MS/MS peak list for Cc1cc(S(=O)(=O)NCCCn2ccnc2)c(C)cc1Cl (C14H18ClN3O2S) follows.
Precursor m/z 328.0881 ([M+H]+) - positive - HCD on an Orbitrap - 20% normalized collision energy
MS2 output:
high, >30%:
328.0881
mid, 5-30%:
260.0509, 232.0196, 202.9930
low, <5%:
69.0446
